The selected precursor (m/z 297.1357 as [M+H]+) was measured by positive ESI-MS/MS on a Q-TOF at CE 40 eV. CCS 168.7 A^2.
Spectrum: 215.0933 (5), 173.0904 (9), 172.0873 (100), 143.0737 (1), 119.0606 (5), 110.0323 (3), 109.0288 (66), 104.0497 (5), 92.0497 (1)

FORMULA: C16H16N4O2
SMILES: Cc1ccoc1C(=O)NCCc1nc(-c2ccccc2)n[nH]1
